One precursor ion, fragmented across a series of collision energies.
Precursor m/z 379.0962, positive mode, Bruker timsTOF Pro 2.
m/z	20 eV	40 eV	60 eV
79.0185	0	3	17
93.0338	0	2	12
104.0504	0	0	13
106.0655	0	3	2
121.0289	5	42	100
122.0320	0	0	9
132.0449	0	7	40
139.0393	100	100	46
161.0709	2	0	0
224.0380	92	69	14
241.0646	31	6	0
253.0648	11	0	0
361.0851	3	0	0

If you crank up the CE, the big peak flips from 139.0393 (C7H7O3+) to 121.0289 (C7H5O2+).
adduct	[M+H]+
fragments	253.0648 C11H13N2O3S+; 241.0646 C10H13N2O3S+; 224.0380 C10H10NO3S+; 139.0393 C7H7O3+; 132.0449 C8H6NO+; 121.0289 C7H5O2+; 104.0504 C7H6N+; 93.0338 C6H5O+
formula	C17H18N2O6S
smiles	Cc1oc(CNC(=O)c2ccc(N3CCCS3(=O)=O)cc2)cc1C(=O)O
name	5-({[4-(1,1-dioxo-1lambda6,2-thiazolidin-2-yl)phenyl]formamido}methyl)-2-methylfuran-3-carboxylic acid
